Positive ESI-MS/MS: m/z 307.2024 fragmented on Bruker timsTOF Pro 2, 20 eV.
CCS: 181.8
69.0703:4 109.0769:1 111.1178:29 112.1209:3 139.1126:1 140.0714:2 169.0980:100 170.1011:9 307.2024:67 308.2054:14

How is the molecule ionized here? [M+H]+
What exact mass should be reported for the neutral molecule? 306.1943
Candidate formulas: C17H26N2O3 (+2.6 ppm), C17H26F4 (-6.3 ppm), C14H30N2O3S (-8.5 ppm); 14 CHNOPSFCl formulas within 10 ppm
Composition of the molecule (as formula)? C17H26N2O3
Annotate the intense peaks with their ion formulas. 169.0980 C8H13N2O2+; 111.1178 C8H15+; 69.0703 C5H9+
Predicted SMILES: C1CC(C(=O)N2CC(c3cc(COC)on3)C2)CC(C)(C)C1
